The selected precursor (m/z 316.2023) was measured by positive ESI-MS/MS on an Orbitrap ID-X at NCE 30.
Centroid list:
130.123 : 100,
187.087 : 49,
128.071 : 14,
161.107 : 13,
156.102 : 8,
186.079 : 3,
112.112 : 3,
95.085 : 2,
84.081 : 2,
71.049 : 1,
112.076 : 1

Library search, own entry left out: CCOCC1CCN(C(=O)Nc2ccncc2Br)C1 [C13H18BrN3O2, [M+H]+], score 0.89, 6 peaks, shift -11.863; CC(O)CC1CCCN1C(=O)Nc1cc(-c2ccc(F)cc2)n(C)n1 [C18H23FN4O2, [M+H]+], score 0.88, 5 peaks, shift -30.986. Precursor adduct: [M+H]+. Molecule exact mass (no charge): 315.1947. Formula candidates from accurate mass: C9H27FN7O2P (+0.7 ppm), C18H25N3O2 (+1.1 ppm), C16H30NO3P (-4.1 ppm); 12 CHNOPSFCl formulas within 5 ppm. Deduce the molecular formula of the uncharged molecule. C18H25N3O2. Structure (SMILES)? c1cccc2c1c(NC(=O)N1CCCCC1CCO)cn2CC. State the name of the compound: N-(1-ethyl-1H-indol-3-yl)-2-(2-hydroxyethyl)piperidine-1-carboxamide.
